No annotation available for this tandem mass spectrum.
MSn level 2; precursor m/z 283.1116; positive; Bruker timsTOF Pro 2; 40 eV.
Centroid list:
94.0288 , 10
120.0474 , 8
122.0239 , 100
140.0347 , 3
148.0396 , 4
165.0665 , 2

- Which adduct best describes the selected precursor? [M+H]+
- Provide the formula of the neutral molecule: C13H18N2O3S
- Output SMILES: CC(C)Oc1ccc(C(=O)N2CCS(=O)CC2)cn1
